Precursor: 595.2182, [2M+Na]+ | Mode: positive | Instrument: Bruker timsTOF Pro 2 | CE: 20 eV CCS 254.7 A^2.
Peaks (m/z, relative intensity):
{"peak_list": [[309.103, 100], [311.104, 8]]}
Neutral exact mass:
286.1140
Deduce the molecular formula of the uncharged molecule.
C16H18N2OS
